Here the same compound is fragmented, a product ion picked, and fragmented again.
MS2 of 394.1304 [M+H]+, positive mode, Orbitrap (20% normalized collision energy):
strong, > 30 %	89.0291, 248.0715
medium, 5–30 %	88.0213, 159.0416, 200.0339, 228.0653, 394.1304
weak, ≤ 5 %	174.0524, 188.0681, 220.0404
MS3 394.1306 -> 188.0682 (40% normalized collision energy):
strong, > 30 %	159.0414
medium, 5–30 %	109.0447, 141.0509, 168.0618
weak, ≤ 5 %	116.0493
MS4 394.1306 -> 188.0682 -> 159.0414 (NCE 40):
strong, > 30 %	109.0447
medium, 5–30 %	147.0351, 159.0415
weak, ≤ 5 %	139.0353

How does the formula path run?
C18H19F3N5S+ -(C9H10N4S)-> C9H9F3N+ -(CH3N)-> C8H6F3+
FORMULA: C18H18F3N5S
SMILES: FC(F)(F)c1ccccc1CNCCCSc1nnnn1-c1ccccc1
